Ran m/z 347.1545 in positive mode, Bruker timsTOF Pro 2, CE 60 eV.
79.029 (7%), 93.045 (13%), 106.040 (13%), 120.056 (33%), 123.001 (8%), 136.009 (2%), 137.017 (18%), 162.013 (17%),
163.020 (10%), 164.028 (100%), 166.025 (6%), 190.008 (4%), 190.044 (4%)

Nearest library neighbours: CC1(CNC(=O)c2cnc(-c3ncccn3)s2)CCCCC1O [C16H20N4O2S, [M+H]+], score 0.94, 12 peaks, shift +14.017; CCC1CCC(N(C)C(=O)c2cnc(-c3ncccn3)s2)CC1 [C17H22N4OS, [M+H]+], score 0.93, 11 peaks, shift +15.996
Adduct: [M+H]+
What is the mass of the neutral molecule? 346.1463
Chemical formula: C17H22N4O2S
Determine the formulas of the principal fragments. 190.008 C8H4N3OS+, 164.028 C7H6N3S+, 162.013 C7H4N3S+, 137.017 C6H5N2S+, 123.001 C5H3N2S+, 79.029 C4H3N2+
Compound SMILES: CC1CCCCC1OCCNC(=O)c1cnc(-c2ncccn2)s1
